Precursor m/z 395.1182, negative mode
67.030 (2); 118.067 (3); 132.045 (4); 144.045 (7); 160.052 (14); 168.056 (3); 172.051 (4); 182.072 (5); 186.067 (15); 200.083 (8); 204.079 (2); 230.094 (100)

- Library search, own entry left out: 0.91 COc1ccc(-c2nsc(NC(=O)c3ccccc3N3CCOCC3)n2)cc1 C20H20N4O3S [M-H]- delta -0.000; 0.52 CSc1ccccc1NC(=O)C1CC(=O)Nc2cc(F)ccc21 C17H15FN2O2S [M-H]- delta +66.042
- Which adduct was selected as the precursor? [M-H]-
- Which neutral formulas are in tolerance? C20H20N4O3S (-0.3 ppm), C10H25ClN4O10 (-1.1 ppm), C17H18F2N4O5 (+2.4 ppm), C20H17FN4O4 (+5.3 ppm), C16H26Cl2N2O5 (+9.1 ppm); 172 CHNOPSFCl formulas within 10 ppm
- Empirical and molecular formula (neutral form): C20H20N4O3S
- Fragment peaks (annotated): 144.045 C9H6NO-, 132.045 C8H6NO-, 118.067 C8H8N-
- Anyone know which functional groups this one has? amide, methoxy, aniline nitrogen, benzene ring, morpholine
- Putative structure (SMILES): COc1cccc(-c2nsc(NC(=O)c3ccccc3N3CCOCC3)n2)c1
- Instrument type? Bruker timsTOF Pro 2
- CE: 60 eV
- CCS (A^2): 199.6
